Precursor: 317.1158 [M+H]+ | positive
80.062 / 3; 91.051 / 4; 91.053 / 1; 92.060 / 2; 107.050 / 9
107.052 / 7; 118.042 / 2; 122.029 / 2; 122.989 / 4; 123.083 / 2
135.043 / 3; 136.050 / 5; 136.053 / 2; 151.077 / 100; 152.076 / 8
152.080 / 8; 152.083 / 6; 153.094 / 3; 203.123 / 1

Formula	C13H20N2O5S
Fragments	151.077 C9H11O2+; 135.043 C8H7O2+; 107.050 C7H7O+; 80.062 C6H8+
Diagnostic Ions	107.050 = hydroxybenzyl
Smiles	COc1ccc(CNC(=O)CN(C)S(C)(=O)=O)cc1OC
Instrument	Bruker timsTOF Pro 2
Collision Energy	40 eV
Ccs	174.2
